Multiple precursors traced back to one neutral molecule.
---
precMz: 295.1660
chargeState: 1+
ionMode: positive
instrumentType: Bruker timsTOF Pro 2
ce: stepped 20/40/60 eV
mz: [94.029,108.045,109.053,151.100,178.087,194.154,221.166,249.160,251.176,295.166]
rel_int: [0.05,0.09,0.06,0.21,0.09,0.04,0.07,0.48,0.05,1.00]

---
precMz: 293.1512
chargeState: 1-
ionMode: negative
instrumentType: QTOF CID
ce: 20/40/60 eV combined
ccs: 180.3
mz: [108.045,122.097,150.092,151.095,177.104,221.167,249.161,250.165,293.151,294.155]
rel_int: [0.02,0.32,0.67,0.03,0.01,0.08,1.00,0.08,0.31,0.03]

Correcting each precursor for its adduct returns 294.1587 from 295.1660 as [M+H]+; 294.1585 from 293.1512 as [M-H]-.
1. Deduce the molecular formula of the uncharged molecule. C15H22N2O4
2. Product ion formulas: from the [M+H]+ precursor, 249.160 C14H21N2O2+; 221.166 C13H21N2O+; 178.087 C10H12NO2+; 151.100 C9H13NO+; 108.045 C6H6NO+
3. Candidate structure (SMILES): CC(C)Cc1cc(C(=O)NC(C(=O)O)C(C)C)cc(O)n1
